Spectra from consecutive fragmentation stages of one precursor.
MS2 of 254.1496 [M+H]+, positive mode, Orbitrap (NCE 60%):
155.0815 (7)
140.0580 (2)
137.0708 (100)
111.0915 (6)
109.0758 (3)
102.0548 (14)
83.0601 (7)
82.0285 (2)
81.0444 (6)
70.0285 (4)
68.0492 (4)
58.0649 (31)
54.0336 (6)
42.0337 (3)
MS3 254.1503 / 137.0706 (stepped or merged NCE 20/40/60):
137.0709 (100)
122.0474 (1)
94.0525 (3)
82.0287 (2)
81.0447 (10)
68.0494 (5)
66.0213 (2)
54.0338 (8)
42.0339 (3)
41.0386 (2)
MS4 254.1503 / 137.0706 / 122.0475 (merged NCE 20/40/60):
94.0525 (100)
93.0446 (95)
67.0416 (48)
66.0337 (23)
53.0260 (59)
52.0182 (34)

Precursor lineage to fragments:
C12H20N3O3+, minus C5H11NO2 gives C7H9N2O+, minus CH3 gives C6H6N2O+
1. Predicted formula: C12H19N3O3
2. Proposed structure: c1c(CC)nn(C)c1C(=O)N(CC)CCC(=O)O
